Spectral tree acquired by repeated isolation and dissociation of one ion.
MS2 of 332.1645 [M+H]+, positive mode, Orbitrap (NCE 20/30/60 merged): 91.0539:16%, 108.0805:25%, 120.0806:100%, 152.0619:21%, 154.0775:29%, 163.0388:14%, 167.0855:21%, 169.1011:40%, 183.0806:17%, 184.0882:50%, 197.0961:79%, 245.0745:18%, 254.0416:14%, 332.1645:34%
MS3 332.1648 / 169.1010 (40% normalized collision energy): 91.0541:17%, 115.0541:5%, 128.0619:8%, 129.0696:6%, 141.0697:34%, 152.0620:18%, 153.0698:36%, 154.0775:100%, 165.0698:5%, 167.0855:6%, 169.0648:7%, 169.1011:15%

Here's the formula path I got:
C22H22NO2+, minus C9H9NO2 gives C13H13+
Formula	C22H21NO2
Smiles	Cc1ccc(-c2ccc(OCC(=O)Nc3cccc(C)c3)cc2)cc1
